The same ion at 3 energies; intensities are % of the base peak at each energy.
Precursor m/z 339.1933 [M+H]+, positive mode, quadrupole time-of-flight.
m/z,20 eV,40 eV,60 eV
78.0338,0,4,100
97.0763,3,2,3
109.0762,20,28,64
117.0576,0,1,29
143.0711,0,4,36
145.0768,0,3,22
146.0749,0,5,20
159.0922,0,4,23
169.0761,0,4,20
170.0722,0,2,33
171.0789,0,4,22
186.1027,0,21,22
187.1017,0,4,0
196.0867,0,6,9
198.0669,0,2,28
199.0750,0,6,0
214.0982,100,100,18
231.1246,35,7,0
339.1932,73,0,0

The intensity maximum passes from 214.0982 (C12H12N3O+) at low energy to 78.0338 (C5H4N+) at high energy.
FRAGMENTS: 231.1246 C12H15N4O+; 214.0982 C12H12N3O+; 198.0669 C11H8N3O+; 186.1027 C11H12N3+; 170.0722 C10H8N3+; 169.0761 C11H9N2+; 109.0762 C6H9N2+; 78.0338 C5H4N+
FORMULA: C18H22N6O
SMILES: Cc1nc(CNC(=O)c2cnn(-c3ccccn3)c2C(C)C)[nH]c1C
NAME: N-[(4,5-dimethyl-1H-imidazol-2-yl)methyl]-5-(propan-2-yl)-1-(pyridin-2-yl)-1H-pyrazole-4-carboxamide
